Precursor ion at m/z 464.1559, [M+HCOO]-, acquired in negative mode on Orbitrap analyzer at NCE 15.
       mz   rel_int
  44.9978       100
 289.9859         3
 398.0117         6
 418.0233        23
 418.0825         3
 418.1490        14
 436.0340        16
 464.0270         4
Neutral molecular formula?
C20H20F3N5O2
Calculate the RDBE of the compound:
12
Key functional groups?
amide, secondary amine, benzene ring, pyridine, imidazole, aryl fluoride
Assigned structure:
CC(NCc1nc2ccc(Oc3cc(F)c(F)c(F)c3)nc2n1C1CCC1)C(N)=O
